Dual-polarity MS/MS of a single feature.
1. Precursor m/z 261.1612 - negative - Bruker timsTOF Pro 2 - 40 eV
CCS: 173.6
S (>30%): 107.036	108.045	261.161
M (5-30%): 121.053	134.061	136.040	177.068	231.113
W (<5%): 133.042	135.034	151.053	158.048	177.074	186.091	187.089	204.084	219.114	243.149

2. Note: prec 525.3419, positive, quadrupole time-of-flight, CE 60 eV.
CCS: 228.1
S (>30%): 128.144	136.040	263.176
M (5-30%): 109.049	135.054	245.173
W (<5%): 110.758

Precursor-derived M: 262.1685 from 261.1612 as [M-H]-, 262.1673 from 525.3419 as [2M+H]+.
Provide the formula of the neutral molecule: C15H22N2O2
Which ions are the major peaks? from the [M-H]- precursor, 231.113 C13H15N2O2-; 177.068 C9H9N2O2-; 121.053 C7H7NO-; 108.045 C6H6NO-; 107.036 C6H5NO-
Putative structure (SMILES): CCC1CCCCCN1C(=O)c1cncc(C)c1O
